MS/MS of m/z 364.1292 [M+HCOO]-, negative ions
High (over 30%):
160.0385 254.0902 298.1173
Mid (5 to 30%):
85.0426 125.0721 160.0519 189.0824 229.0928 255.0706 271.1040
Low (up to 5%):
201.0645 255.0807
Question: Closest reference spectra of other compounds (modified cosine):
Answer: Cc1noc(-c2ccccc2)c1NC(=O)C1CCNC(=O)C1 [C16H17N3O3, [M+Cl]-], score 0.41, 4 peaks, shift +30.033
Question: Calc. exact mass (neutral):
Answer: 319.1308
Question: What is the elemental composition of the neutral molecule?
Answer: C14H17F4N3O
Question: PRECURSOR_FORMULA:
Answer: C15H18F4N3O3-
Question: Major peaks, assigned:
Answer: 298.1173 C14H15F3N3O-; 254.0902 C12H11F3N3-; 160.0385 C7H5F3N-
Question: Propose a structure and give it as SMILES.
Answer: O=C(NCCF)NC1CCN(c2ccccc2C(F)(F)F)C1
Question: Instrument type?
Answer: Bruker timsTOF Pro 2
Question: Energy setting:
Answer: 40 eV
Question: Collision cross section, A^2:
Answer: 178.1
